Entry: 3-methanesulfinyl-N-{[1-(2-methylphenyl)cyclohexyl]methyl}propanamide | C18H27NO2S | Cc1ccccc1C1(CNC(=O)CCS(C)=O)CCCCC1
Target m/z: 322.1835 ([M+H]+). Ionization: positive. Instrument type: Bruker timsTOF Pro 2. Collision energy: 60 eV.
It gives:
67.0543:45[C5H7+] 72.0446:36[C3H6NO+] 77.0385:172[C6H5+] 79.0542:149[C6H7+] 91.0543:51[C7H7+] 93.0698:26[C7H9+] 95.0855:111[C7H11+] 103.0546:111[C8H7+] 105.0702:999[C8H9+] 107.0134:54 109.0289:30 111.0266:176 112.1124:36[C7H14N+] 137.0231:48 165.0560:37
